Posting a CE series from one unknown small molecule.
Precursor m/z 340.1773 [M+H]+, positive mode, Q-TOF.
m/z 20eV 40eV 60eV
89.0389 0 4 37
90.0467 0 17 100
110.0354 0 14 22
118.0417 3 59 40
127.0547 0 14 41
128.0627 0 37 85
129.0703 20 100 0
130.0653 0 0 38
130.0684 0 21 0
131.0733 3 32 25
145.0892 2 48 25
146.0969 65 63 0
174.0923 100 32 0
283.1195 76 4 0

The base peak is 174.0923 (C11H12NO+) when the collision energy is low and 90.0467 (C7H6+) when it is high.
Composition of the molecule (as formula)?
C18H21N5O2
Inferred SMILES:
Cc1n[nH]nc1C(=O)N(Cc1ccc(C(=O)NC2CC2)cc1)C1CC1
